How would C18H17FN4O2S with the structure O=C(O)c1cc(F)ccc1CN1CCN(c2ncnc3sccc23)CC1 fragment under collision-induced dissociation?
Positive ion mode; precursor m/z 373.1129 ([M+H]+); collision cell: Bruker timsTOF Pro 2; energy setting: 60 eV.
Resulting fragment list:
77.039 19 C6H5+
97.045 50 C6H6F+
109.045 12 C7H6F+
135.001 69 C6H3N2S+
151.019 20 C8H4FO2+
151.032 24
152.028 25
153.035 93 C8H6FO2+
164.028 13 C7H6N3S+
176.028 12 C8H6N3S+
178.043 100 C8H8N3S+
204.059 31 C10H10N3S+
